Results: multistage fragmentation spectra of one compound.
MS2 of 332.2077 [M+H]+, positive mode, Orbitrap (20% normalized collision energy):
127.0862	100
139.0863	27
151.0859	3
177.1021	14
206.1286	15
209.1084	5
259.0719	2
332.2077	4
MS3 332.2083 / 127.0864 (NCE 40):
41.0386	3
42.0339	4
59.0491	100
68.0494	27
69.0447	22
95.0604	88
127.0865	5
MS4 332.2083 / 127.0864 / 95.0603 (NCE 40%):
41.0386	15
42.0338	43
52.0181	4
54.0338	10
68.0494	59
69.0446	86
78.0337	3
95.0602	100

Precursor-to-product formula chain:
C17H26N5O2+, minus C11H15N3O gives C6H11N2O+, minus CH4O gives C5H7N2+
{"formula": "C17H25N5O2", "smiles": "COCCn1cc(CNC(=O)c2cnn(C3CCCC3)c2C)cn1"}
